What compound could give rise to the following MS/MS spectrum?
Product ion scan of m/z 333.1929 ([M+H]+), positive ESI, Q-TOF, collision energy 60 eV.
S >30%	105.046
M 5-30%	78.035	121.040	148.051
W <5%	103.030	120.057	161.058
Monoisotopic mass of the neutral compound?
332.1848
Suggest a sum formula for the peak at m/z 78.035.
C5H4N+
Determine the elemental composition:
C17H24N4O3
How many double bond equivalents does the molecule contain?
8
Predicted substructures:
amide; alcohol; pyridine
Elucidated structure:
CN(Cc1nc(-c2cccnc2)no1)C(=O)CC(O)CC(C)(C)C
